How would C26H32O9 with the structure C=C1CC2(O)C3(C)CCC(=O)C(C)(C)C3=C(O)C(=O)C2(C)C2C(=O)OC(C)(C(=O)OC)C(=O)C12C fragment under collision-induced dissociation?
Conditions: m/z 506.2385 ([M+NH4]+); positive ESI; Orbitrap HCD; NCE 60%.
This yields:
177.0546=100
253.1589=89
95.0852=82
237.1275=74
175.0755=69
137.0957=58
165.0902=55
147.0801=51
239.1074=51
341.1763=48
263.1428=48
225.1635=45
211.1115=45
93.0694=44
279.1393=44
